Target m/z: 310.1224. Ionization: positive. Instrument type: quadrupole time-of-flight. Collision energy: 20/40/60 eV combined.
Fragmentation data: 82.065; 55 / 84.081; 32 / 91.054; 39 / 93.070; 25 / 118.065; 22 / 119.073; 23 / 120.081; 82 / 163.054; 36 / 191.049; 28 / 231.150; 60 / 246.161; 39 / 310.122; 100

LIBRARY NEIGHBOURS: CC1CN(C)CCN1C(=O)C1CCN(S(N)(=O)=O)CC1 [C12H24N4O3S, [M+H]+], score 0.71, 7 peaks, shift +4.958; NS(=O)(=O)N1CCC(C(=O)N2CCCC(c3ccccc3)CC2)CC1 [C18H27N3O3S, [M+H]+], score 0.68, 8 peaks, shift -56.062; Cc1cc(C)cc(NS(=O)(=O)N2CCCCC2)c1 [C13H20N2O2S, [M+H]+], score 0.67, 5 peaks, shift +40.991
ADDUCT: [M+H-CH3OH]+
NEUTRAL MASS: 341.1409
FORMULA: C15H23N3O4S
FRAGMENTS: 231.150 C14H19N2O+; 120.081 C8H10N+; 82.065 C5H8N+
SMILES: c1cc(CNC(=O)C2CCN(S(N)(=O)=O)CC2)ccc1COC
